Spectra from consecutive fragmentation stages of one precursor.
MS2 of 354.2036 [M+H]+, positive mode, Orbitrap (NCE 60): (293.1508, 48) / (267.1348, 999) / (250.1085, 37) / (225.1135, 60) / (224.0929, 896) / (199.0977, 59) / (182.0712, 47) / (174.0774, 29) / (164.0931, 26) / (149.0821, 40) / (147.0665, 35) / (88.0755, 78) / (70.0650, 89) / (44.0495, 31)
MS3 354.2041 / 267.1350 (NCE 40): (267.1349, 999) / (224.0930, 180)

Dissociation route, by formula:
C18H24N7O+, minus C4H9NO gives C14H15N6+
Question: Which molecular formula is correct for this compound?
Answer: C18H23N7O
Question: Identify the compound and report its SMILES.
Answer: Cn1ncc2c(Nc3ccccc3)nc(N3CCN(CCO)CC3)nc21
